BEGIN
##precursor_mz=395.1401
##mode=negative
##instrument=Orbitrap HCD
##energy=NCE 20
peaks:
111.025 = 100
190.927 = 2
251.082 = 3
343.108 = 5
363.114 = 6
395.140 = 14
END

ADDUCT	[M-H]-
FORMULA	C22H21FN2O4
FRAGMENTS	363.114 C21H16FN2O3-, 343.108 C21H15N2O3-, 251.082 C15H11N2O2-, 111.025 C6H4FO-
NEUTRAL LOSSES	CH4O (methanol) to 363.114
SMILES	COC(=O)C1CC(Oc2ccccc2F)CN1C(=O)Cc1c[nH]c2ccccc12
